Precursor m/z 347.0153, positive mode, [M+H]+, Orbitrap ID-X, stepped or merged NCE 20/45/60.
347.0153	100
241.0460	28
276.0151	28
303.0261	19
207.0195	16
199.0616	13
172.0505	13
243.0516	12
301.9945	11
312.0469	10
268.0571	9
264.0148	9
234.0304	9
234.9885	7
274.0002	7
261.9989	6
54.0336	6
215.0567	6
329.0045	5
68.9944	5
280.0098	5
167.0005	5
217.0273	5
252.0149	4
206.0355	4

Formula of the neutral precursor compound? C12H6ClF3N4O3
MS2 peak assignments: 312.0469 C12H7F3N4O3+, 303.0261 C11H7ClF3N4O+, 268.0571 C11H7F3N4O+, 243.0516 C11H7N4O3+, 199.0616 C10H7N4O+
Translate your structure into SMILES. O=C(O)c1cnn(-c2nc3cc(OC(F)(F)F)c(Cl)cc3[nH]2)c1
